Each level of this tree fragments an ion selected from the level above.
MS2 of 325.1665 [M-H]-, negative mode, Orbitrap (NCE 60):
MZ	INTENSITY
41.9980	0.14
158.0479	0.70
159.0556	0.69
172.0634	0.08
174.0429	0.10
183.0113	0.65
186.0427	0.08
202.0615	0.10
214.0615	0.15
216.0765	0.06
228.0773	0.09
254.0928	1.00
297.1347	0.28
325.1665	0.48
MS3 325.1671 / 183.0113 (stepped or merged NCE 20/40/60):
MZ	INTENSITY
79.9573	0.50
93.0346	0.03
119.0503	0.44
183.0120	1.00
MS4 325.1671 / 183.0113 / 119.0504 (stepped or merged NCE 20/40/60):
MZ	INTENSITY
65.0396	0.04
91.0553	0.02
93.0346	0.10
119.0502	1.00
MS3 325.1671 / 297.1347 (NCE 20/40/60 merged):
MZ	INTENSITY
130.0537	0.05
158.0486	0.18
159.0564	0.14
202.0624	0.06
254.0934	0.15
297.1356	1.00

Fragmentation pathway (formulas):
C18H21N4O2-, minus C2H4 gives C16H17N4O2-
Question: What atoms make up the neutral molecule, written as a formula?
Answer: C18H22N4O2
Question: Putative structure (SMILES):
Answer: Cc1ccc2c(=O)c(C(=O)N3CCC(N4CCCC4)C3)c[nH]c2n1
